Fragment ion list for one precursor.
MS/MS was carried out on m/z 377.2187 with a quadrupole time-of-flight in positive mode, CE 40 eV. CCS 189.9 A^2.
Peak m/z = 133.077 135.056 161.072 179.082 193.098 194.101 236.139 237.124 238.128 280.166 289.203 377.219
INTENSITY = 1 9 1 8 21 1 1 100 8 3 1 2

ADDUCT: [M+H]+
NEUTRAL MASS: 376.2111
PRECURSOR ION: C19H29N4O4+
FRAGMENTS: 280.166 C14H22N3O3+, 237.124 C12H17N2O3+, 193.098 C10H13N2O2+, 179.082 C9H11N2O2+, 135.056 C7H7N2O+
FORMULA: C19H28N4O4
SMILES: COCCn1nc(C(=O)N2CCN(C3CC3)C(=O)C2)c2c1C(C)OC(C)C2
